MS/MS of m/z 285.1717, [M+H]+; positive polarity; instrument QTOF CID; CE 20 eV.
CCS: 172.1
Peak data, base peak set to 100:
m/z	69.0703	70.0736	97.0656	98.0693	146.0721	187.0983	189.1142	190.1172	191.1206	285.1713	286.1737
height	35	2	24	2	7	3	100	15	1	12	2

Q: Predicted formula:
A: C16H20N4O
Q: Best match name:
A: 6-(4-cyclopentanecarbonylpiperazin-1-yl)pyridine-2-carbonitrile
Q: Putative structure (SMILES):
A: C1CCCC1C(=O)N1CCN(c2cccc(C#N)n2)CC1
